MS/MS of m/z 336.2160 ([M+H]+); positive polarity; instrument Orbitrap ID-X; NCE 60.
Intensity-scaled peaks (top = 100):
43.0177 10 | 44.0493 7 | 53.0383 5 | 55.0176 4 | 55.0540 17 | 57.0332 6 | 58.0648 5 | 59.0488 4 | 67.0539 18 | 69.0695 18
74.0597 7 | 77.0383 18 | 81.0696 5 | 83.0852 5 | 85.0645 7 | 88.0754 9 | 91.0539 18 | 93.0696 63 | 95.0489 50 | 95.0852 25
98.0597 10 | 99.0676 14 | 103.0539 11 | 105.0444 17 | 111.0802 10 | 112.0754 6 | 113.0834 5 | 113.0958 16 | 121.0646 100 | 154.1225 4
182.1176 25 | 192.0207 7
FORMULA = C19H29NO4
SMILES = COCCN(CC1(C)CCOCC1)C(=O)C(C)Oc1ccccc1
